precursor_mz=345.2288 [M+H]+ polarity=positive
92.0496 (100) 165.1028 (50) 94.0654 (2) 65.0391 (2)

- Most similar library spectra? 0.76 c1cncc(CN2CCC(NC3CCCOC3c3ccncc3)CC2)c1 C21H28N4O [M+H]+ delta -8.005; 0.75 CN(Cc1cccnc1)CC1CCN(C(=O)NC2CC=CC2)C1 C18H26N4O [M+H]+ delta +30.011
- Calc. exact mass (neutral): 344.2212
- What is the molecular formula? C19H28N4O2
- SMILES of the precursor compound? CCn1cc(C2OCCCC2CN(CCO)Cc2cccnc2)cn1
- Instrument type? Bruker timsTOF Pro 2
- Energy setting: 40 eV
- CCS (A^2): 177.9
